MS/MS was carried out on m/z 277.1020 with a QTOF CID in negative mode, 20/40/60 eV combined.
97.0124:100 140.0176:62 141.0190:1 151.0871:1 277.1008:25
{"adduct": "[M-H]-", "neutral_mass": "278.1089", "candidate_formulas": "C14H18N2O2S (+1.4 ppm), C11H17ClF2N4 (-6.1 ppm), C10H18N2O7 (-7.6 ppm), C6H17ClF2N6O2 (+8.3 ppm); 28 CHNOPSFCl formulas within 10 ppm", "formula": "C14H18N2O2S", "rdbe": "7", "smiles": "CCC(NC(=O)c1ccc(C)s1)c1c(C)noc1C"}
